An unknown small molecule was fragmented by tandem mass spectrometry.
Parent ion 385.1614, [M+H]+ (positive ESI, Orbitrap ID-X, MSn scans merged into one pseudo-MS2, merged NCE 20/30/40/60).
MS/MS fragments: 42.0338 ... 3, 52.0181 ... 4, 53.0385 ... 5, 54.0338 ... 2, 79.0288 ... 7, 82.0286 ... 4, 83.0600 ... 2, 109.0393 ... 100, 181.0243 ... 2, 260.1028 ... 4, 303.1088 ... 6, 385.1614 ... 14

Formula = C18H20N6O4
Smiles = Cn1cc(C(=O)NCC2CCN(C(=O)c3ncoc3-c3ccon3)CC2)cn1
